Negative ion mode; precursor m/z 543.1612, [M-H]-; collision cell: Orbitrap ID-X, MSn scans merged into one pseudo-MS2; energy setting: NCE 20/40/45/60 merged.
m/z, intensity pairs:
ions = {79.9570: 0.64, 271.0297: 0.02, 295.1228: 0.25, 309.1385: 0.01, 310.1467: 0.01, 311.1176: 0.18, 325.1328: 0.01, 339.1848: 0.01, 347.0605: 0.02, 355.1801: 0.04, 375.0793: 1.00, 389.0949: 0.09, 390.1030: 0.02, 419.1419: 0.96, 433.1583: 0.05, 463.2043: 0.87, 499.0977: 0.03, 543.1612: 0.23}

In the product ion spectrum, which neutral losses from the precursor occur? O3S (sulfur trioxide) to 463.2043. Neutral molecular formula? C27H33N2O6S2+. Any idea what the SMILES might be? CCN(CC)c1ccc(C(=C2C=CC(=[N+](CC)CC)C=C2)c2cc(S(=O)(=O)O)ccc2S(=O)(=O)O)cc1.
